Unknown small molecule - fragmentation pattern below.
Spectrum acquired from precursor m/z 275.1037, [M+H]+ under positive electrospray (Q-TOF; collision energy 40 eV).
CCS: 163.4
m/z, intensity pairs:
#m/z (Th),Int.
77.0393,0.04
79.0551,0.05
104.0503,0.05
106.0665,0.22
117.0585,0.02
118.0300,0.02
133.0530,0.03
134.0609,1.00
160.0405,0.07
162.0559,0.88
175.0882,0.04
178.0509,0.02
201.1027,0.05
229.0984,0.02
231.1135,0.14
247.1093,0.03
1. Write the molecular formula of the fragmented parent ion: C14H15N2O4+
2. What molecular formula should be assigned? C14H14N2O4
3. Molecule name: (2R)-1-{5-methylfuro[3,2-b]pyridine-2-carbonyl}pyrrolidine-2-carboxylic acid
4. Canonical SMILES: Cc1ccc2oc(C(=O)N3CCCC3C(=O)O)cc2n1
